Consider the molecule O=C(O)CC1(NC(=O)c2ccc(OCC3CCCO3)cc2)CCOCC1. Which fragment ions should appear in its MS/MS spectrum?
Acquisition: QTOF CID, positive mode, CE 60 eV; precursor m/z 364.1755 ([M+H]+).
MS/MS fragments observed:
65.0390 (31), 67.0547 (50), 71.0496 (27), 77.0386 (28), 79.0540 (24), 85.0650 (155), 93.0338 (318), 121.0289 (999)
Collision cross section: 191.7
